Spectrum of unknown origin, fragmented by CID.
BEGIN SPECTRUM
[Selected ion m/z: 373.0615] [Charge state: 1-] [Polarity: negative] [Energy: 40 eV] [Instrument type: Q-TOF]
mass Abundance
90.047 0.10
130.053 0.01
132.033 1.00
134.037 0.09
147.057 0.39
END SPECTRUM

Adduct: [M-H]-
Formula: C16H14N4O5S
Smiles: COc1ccccc1-n1nnnc1S(=O)(=O)Cc1ccc(C(=O)O)cc1
